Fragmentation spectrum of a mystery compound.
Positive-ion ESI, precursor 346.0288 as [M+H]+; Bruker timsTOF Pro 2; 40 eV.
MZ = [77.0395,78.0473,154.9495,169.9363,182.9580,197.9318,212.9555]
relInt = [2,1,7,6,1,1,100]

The [M+H]+ assignment implies a neutral mass of 346.0288 - 1.0073 = 345.0215 Da.
Elemental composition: C13H16BrNO5, +1.0 ppm, RDBE 6.
Diagnostic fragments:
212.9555 C8H6BrO2+, loss of C5H11NO3
169.9363 C6H3BrO+, loss of C7H14NO4
154.9495 C6H4Br+, loss of C7H13NO5
Structural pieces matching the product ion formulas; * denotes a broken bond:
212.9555 *C(=O)c1ccc(Br)cc1OC
169.9363 *Oc1cc(Br)ccc1*
154.9495 *c1ccc(Br)cc1*
The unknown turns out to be methyl 3-[(4-bromo-2-methoxyphenyl)formamido]-2-hydroxy-2-methylpropanoate; its formula is C13H16BrNO5 and its SMILES is COC(=O)C(C)(O)CNC(=O)c1ccc(Br)cc1OC.
